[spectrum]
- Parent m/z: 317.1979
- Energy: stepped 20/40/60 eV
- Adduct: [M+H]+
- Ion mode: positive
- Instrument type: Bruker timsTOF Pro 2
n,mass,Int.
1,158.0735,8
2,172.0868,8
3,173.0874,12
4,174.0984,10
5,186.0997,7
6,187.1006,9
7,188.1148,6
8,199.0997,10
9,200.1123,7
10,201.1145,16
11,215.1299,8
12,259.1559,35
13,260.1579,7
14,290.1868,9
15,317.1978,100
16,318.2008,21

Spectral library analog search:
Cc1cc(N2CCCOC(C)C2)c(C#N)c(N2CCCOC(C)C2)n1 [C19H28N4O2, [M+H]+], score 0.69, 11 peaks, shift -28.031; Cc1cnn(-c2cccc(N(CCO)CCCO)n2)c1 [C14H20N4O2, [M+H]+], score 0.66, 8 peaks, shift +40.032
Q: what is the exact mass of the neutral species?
316.1899
Give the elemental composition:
C17H24N4O2
Moieties:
nitrile, pyridine, morpholine
Give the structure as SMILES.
n1c(N2CCOC(C)C2)cc(C)c(C#N)c1N1CCOC(C)C1
